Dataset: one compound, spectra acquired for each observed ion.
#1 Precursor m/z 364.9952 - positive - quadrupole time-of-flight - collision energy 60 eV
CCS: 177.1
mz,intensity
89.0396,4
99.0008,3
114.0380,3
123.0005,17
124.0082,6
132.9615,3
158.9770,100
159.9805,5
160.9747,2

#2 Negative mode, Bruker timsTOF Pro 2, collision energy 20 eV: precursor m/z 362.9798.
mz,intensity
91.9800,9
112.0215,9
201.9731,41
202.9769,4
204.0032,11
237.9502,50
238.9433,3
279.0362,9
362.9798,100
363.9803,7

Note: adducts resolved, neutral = 363.9879 from 364.9952 as [M+H]+; 363.9871 from 362.9798 as [M-H]-.
FORMULA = C13H14Cl2N2O2S2
FRAGMENTS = from the [M+H]+ precursor, 158.9770 C7H5Cl2+, 124.0082 C7H5Cl+, 123.0005 C5H3N2S+, 89.0396 C7H5+
SMILES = Cc1cnc(CCNS(=O)(=O)Cc2ccc(Cl)cc2Cl)s1
NAME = 1-(2,4-dichlorophenyl)-N-[2-(5-methyl-1,3-thiazol-2-yl)ethyl]methanesulfonamide
